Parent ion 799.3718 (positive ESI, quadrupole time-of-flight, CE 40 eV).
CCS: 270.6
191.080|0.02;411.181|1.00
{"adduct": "[2M+Na]+", "neutral_mass": "388.1911", "formula": "C20H25FN4O3", "smiles": "CN1CCC(CNC(=O)N2CCC(c3noc4cc(F)ccc34)CC2)CC1=O"}
